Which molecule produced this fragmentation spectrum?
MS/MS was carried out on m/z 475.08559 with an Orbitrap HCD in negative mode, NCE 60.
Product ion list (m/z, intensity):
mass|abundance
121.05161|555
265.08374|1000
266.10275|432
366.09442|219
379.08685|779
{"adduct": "[M+Cl]-", "neutral_mass": "440.1164", "precursor_ion": "C21H18Cl2FN6O2-", "fragments": "265.08374 C13H9N6O-", "formula": "C21H18ClFN6O2", "rdbe": "15", "class": "Diazines / Pyrimidines and pyrimidine derivatives", "groups": "alcohol; benzene ring; pyridine; pyrazole; pyrimidine; aryl fluoride; aryl chloride", "smiles": "Cn1nccc1Nc1nccc(-c2ccn(C(CO)c3ccc(Cl)c(F)c3)c(=O)c2)n1", "name": "Ravoxertinib"}
